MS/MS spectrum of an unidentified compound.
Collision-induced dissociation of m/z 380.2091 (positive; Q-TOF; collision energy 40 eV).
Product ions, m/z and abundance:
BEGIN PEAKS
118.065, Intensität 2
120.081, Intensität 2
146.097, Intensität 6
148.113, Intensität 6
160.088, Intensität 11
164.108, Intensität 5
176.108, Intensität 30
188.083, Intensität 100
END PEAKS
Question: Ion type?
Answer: [M+H]+
Question: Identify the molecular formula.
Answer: C21H25N5O2
Question: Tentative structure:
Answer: Cc1nc2c(cc1C(=O)NCc1ccccc1N1CCOCC1)c(C)nn2C
